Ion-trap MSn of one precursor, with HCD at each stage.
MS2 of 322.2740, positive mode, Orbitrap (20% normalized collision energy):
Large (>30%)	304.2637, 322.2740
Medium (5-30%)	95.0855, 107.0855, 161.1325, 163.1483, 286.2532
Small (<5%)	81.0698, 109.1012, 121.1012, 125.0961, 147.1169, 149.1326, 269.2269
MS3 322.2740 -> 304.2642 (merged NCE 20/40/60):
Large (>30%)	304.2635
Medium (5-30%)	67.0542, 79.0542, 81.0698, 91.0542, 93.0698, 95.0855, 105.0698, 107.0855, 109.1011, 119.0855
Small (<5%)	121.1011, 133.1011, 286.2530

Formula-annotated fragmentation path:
C20H36NO2+ -(H2O)-> C20H34NO+
Question: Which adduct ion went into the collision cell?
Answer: [M+H]+
Question: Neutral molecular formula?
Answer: C20H35NO2
Question: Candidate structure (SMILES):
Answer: C1C(O)CCC(C)(C2CCC3(C)C(=C)CCC3C2CN)C1CO
Question: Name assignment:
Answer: rosiptor
